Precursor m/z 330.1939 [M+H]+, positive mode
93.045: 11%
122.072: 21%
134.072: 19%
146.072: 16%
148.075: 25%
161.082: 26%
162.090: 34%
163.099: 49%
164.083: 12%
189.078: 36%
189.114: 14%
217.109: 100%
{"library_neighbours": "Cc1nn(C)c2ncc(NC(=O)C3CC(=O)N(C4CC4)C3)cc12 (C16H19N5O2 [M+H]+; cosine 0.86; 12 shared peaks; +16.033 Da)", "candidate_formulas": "C14H24FN5O3 (+0.9 ppm), C17H23N5O2 (+4.4 ppm), C9H27N7O4S (+6.4 ppm), C14H24F5N3 (-7.3 ppm); 24 CHNOPSFCl formulas within 10 ppm", "formula": "C17H23N5O2", "precursor_ion": "C17H24N5O2+", "smiles": "Cc1nn(C)c2ncc(NC(=O)C3CC(=O)N(CC(C)C)C3)cc12", "instrument": "Bruker timsTOF Pro 2", "collision_energy": "60 eV", "ccs": "186.3"}
